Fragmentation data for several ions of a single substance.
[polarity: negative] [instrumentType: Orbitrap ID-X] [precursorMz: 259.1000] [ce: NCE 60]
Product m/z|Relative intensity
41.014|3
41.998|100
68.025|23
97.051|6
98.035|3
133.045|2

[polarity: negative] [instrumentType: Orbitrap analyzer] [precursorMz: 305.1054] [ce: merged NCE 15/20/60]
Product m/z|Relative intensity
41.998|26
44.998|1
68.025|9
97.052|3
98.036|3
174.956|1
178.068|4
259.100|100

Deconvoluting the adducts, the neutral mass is 260.1073 from 259.1000 as [M-H]-; 260.1072 from 305.1054 as [M+HCOO]-.
Formula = C13H13FN4O
Fragments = from the [M-H]- precursor, 97.051 C3H5N4-, 68.025 C2H2N3-, 41.998 CNO-
Smiles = c1(F)ccc(C2CC2C(=O)NCc2ncn[nH]2)cc1
